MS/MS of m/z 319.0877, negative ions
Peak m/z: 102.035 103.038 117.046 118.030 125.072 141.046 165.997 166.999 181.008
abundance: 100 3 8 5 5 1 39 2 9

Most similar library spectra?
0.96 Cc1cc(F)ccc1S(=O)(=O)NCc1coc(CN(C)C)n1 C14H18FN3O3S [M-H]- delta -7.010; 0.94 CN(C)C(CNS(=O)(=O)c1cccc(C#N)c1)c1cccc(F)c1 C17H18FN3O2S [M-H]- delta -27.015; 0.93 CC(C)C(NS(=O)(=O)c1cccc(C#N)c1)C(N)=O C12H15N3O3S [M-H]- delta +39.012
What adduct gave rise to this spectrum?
[M-H]-
Exact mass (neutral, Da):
320.0943
Deduce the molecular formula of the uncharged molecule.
C14H16N4O3S
Q: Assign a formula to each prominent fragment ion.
181.008 C7H5N2O2S-, 165.997 C7H4NO2S-, 102.035 C7H4N-
In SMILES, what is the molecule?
c1oc(CN(C)C)nc1CNS(=O)(=O)c1cccc(C#N)c1
Instrument:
Bruker timsTOF Pro 2
Collision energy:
40 eV
Collision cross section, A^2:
178.8
